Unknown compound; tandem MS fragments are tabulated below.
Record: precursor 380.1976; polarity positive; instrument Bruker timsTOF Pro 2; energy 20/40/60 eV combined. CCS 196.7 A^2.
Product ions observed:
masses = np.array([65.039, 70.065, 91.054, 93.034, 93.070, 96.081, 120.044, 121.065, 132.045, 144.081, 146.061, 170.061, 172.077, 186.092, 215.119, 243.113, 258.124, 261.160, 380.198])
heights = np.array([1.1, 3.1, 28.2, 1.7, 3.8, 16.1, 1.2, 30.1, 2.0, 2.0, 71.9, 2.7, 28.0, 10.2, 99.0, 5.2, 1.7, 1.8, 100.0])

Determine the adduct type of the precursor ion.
[M+H]+
Which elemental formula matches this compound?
C22H25N3O3
Suggested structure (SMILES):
c12ccccc1oc(C1CCCN(CC(=O)NCc3ccccc3OC)C1)n2
